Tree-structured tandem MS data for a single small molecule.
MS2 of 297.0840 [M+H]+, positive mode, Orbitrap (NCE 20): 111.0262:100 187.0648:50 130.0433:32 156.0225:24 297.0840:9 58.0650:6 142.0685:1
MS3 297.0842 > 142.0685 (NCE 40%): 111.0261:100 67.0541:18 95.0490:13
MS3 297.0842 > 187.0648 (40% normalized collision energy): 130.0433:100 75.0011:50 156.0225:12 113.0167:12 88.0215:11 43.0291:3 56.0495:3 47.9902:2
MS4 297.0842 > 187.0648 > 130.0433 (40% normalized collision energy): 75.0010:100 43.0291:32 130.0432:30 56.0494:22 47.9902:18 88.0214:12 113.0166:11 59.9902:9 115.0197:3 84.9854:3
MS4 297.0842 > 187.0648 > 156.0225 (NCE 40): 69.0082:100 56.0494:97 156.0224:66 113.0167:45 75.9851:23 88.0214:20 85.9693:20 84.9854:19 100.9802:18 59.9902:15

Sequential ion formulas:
C12H17N4OS2+ -(C5H5N3OS)-> C7H12NS+
C12H17N4OS2+ -(C6H6S)-> C6H11N4OS+ -(C2H3NO)-> C4H8N3S+
C12H17N4OS2+ -(C6H6S)-> C6H11N4OS+ -(CH5N)-> C5H6N3OS+
formula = C12H16N4OS2
smiles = CCc1nnc(NC(=O)N(C)C(C)c2cccs2)s1
